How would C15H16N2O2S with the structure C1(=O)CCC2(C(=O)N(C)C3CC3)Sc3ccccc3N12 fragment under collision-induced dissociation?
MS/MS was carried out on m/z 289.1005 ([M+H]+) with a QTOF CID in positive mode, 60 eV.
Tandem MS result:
104.048 (rel. 24) <C7H6N+>
108.003 (rel. 49) <C6H4S+>
109.009 (rel. 27)
109.012 (rel. 45) <C6H5S+>
122.017 (rel. 28)
148.022 (rel. 100) <C8H6NS+>
162.035 (rel. 8)
162.039 (rel. 56) <C9H8NS+>
CCS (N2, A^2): 156.2
